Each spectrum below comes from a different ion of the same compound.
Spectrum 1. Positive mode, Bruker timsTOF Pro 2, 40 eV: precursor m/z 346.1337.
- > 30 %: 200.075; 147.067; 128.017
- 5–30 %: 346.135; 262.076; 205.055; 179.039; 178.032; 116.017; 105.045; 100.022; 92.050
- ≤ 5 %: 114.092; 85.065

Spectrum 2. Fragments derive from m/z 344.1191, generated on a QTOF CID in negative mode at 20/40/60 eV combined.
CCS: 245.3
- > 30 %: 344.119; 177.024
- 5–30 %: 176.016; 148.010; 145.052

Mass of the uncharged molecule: 345.1264 from 346.1337 as [M+H]+; 345.1264 from 344.1191 as [M-H]-.
{"formula": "C16H19N5O2S", "fragments": "from the [M-H]- precursor, 177.024 C7H5N4S-, 145.052 C7H5N4-", "name": "1-(oxan-4-yl)-3-{[5-(pyridin-2-yl)-1H-1,2,4-triazol-3-yl]sulfanyl}pyrrolidin-2-one", "smiles": "O=C1C(Sc2n[nH]c(-c3ccccn3)n2)CCN1C1CCOCC1"}
